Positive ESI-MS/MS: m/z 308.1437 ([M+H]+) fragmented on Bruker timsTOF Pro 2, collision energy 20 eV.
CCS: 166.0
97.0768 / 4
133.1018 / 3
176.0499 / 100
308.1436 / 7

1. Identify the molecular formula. C15H21N3O2S
2. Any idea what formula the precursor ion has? C15H22N3O2S+
3. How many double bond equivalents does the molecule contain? 7
4. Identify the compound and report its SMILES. N(C(C)c1cccc(C)c1C)S(=O)(=O)c1c(C)cnn1C
5. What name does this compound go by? N-[1-(2,3-dimethylphenyl)ethyl]-1,4-dimethyl-1H-pyrazole-5-sulfonamide
